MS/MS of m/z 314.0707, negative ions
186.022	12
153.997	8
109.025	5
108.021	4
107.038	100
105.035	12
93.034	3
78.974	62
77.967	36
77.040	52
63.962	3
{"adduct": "[M-H]-", "formula": "C13H17NO6S", "groups": "carboxylic acid, methoxy, sulfonamide, benzene ring", "smiles": "COc1ccccc1S(=O)(=O)NC1(C(=O)O)CCOCC1", "instrument": "Bruker timsTOF Pro 2", "collision_energy": "60 eV", "ccs": "165.0"}
